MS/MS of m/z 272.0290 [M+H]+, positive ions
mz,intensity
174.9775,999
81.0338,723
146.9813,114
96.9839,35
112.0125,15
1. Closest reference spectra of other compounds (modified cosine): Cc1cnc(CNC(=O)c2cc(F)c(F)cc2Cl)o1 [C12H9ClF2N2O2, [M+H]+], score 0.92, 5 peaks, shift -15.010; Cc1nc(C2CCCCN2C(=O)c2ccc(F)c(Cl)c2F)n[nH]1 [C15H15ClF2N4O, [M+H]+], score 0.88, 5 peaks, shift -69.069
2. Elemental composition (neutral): C12H8ClF2NO2
3. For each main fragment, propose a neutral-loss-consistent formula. 174.9775 C7H2ClF2O+, 146.9813 C6H2ClF2+, 81.0338 C5H5O+
4. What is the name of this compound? 2-chloro-4,5-difluoro-N-[(furan-2-yl)methyl]benzamide
5. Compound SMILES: O=C(NCc1ccco1)c1cc(F)c(F)cc1Cl
6. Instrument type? Bruker timsTOF Pro 2
7. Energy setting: stepped 20/40/60 eV
